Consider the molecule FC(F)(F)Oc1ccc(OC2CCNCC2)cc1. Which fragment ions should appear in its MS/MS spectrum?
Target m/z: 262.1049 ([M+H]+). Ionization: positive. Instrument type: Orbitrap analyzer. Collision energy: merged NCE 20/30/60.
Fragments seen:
84.080:100 262.105:79 56.049:40 55.054:20 42.034:5 67.054:4
